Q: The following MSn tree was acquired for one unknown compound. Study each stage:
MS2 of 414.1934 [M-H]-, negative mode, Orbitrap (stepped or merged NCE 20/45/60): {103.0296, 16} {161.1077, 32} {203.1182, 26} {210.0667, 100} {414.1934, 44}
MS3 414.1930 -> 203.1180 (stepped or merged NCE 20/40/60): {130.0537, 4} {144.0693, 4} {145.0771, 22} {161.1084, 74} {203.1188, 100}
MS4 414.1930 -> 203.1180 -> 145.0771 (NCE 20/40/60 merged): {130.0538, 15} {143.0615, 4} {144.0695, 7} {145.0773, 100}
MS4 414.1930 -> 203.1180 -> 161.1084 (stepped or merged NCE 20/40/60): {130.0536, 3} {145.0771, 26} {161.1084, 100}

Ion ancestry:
C24H24N5O2- -(C12H9N3O)-> C12H15N2O- -(C3H6O)-> C9H9N2-
C24H24N5O2- -(C12H9N3O)-> C12H15N2O- -(C2H2O)-> C10H13N2-
{"formula": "C24H25N5O2", "smiles": "CC(=O)N1CC(C)(C)c2ccc(NC(=O)c3cccnc3NCc3ccncc3)cc21"}
